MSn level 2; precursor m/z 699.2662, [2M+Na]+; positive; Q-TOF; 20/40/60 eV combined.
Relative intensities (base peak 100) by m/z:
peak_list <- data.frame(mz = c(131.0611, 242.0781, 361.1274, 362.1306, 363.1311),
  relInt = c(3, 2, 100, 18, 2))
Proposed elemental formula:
C18H18N4O3
Which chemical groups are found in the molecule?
ester, methoxy, benzene ring
Which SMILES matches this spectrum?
COc1ccc(CCC(=O)OCc2nnnn2-c2ccccc2)cc1
